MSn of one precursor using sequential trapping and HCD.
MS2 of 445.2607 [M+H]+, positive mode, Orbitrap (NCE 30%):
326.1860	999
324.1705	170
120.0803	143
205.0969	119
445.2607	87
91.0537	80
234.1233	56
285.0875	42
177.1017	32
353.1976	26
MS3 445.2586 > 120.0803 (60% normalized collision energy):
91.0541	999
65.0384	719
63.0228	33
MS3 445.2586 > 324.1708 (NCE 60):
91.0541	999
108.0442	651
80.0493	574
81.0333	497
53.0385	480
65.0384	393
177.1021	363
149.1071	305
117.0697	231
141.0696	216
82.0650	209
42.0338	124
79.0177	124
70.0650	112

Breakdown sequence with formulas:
C27H33N4O2+ -(C19H23N3O2)-> C8H10N+
C27H33N4O2+ -(C8H11N)-> C19H22N3O2+
Question: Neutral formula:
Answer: C27H32N4O2
Question: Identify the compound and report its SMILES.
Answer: c1(C)ccc(NC(=O)Cn2c(C(C)C)nc3c(c2=O)CN(Cc2ccccc2)CC3)cc1C
